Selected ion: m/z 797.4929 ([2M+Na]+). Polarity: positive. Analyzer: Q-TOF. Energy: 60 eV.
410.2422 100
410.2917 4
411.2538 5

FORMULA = C22H33N3O3
